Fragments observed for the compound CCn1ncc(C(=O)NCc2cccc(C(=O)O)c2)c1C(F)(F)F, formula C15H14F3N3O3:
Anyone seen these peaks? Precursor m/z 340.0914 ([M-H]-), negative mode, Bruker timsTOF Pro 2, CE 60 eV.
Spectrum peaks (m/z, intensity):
#, Ion m/z, Relative, assignment
1, 65.999, 4, 
2, 66.035, 9, 
3, 68.997, 22, CF3-
4, 106.004, 100, 
5, 123.037, 42, 
6, 134.011, 5, C4HF3N2-
7, 135.018, 18, C4H2F3N2-
8, 138.011, 34, 
9, 141.046, 40, 
10, 143.043, 8, 
11, 152.050, 25, 
12, 163.049, 17, C6H6F3N2-
13, 169.021, 9, 
14, 192.056, 23, 
15, 207.044, 8, 
16, 240.058, 4, 
